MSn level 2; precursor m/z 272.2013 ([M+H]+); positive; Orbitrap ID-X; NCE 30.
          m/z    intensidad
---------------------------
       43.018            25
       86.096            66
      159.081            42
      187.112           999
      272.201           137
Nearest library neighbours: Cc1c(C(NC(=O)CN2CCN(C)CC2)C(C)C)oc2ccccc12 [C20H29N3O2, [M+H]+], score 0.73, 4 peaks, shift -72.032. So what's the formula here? C18H25NO. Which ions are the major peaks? 187.112 C13H15O+; 159.081 C11H11O+; 86.096 C5H12N+. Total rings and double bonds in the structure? 7. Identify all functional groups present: ketone, tertiary amine, benzene ring, piperidine. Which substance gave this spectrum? Nepinalone. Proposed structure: CC1(CCN2CCCCC2)C(=O)CCc2ccccc21.
